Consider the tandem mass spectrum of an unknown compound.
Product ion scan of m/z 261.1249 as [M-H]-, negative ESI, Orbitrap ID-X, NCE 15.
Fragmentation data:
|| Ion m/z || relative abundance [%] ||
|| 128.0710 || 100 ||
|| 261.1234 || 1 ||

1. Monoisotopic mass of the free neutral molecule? 262.1317
2. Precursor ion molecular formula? C14H17N2O3-
3. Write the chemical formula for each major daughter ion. 128.0710 C6H10NO2-
4. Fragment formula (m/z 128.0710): C6H10NO2-
5. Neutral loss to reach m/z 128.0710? C8H7NO
6. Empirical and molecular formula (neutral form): C14H18N2O3
7. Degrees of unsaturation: 7
8. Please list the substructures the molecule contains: carboxylic acid, urea, benzene ring, piperidine
9. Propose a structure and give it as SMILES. Cc1cccc(NC(=O)N2CCCC(C(=O)O)C2)c1
10. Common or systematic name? 1-[(3-methylphenyl)carbamoyl]piperidine-3-carboxylic acid
